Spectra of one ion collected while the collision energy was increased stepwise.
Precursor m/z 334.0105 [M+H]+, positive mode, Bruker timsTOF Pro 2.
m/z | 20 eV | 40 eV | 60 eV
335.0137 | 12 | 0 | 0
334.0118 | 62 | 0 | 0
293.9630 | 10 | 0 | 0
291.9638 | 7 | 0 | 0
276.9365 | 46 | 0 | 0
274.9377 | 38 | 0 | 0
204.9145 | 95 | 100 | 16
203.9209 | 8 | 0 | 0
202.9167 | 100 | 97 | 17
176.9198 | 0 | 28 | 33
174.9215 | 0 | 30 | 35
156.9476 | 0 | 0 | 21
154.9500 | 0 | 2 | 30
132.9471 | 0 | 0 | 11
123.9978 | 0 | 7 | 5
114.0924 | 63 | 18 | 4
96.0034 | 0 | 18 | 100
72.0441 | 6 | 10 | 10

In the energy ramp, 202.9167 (C6H4BrOS+) starts as the base peak and 96.0034 (C5H4S+) ends as it.
Question: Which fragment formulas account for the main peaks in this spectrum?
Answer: 274.9377 C9H8BrO3S+; 202.9167 C6H4BrOS+; 174.9215 C5H4BrS+; 154.9500 C6H4Br+; 114.0924 C6H12NO+; 96.0034 C5H4S+; 72.0441 C3H6NO+
Question: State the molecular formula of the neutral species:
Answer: C12H16BrNO3S
Question: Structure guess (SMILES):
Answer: CC(C)NC(=O)CCS(=O)(=O)c1cccc(Br)c1
